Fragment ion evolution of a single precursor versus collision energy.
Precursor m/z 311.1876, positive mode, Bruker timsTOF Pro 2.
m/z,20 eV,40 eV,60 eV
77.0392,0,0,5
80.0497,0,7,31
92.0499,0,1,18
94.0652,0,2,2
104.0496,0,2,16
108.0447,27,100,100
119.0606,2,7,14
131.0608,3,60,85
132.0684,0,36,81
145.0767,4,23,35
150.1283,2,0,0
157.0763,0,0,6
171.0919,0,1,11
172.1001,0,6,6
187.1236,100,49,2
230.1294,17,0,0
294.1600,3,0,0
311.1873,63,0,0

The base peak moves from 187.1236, C12H15N2+, at the lowest energy to 108.0447, C6H6NO+, at the highest.
Adduct	[M+H]+
Formula	C18H22N4O
Smiles	CC(C)CC(NC(=O)c1cccn1C)c1nc2ccccc2[nH]1
